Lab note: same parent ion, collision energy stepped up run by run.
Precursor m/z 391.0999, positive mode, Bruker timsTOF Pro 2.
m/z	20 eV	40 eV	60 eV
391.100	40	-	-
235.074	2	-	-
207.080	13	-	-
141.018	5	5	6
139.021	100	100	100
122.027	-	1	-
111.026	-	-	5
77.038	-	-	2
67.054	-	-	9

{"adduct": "[M+H]+", "fragments": "207.080 C7H15N2O3S+; 139.021 C7H7OS+", "formula": "C15H22N2O6S2", "smiles": "Cc1cc(C(=O)N2CCOC(CN(CC(=O)O)S(C)(=O)=O)C2)sc1C"}
